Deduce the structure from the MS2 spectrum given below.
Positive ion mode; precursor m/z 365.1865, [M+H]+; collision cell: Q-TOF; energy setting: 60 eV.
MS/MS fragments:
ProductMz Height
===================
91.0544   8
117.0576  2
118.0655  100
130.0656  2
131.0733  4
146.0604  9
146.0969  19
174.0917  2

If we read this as [M+H]+, the neutral should be 365.1865 - 1.0073 = 364.1792 Da.
Within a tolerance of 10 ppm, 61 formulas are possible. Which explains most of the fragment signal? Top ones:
C15H24N8OS -0.4 ppm, 100%
C22H24N2O3 +1.5 ppm, 100%
C19H25FN2O4 -1.7 ppm, 100%
C17H25ClN6O +3.8 ppm, 100%
Result: C22H24N2O3 (+1.5 ppm, RDBE 12). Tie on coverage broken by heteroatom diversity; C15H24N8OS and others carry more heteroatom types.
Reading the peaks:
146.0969 C10H12N+, loss of C12H13NO3
146.0604 C9H8NO+, loss of C13H17NO2
131.0733 C9H9N+, loss of C13H16NO3
118.0655 C8H8N+, loss of C14H17NO3
91.0544 C7H7+, loss of C15H18N2O3; benzyl/tropylium
Hence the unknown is O=C(COCC(=O)N1CCCc2ccccc21)N1CCCc2ccccc21, corresponding to C22H24N2O3.
